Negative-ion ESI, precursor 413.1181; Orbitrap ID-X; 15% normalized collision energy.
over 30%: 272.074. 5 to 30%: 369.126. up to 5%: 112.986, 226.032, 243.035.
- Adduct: [M-H]-
- From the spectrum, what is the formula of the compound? C21H22N2O5S
- State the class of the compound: Organic acids and derivatives > Carboxylic acids and derivatives > Amino acids, peptides, and analogues
- Connectivity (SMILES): CCOc1ccc2ccccc2c1C(=O)NC1C(=O)N2C1SC(C)(C)C2C(=O)O
- Name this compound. nafcillin
